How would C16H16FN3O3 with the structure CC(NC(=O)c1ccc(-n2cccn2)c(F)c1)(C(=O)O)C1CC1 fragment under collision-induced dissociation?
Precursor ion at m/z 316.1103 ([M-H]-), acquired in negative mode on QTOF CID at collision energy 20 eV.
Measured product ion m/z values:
Strong [>30%]: m/z 161.0522	272.1204	316.1098
Medium [5-30%]: m/z 231.0938
Weak [<5%]: m/z 141.0456	203.0627	229.0653
